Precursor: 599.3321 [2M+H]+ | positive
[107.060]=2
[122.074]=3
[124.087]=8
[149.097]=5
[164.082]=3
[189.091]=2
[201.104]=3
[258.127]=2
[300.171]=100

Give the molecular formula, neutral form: C17H21N3O2
What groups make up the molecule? amide, benzene ring, pyrazole
Library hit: 2-[4-(propan-2-yl)phenoxy]-1-{1H,4H,5H,6H,7H-pyrazolo[4,3-c]pyridin-5-yl}ethan-1-one
SMILES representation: CC(C)c1ccc(OCC(=O)N2CCc3[nH]ncc3C2)cc1
Instrument: Bruker timsTOF Pro 2
Which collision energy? stepped 20/40/60 eV
CCS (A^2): 246.0
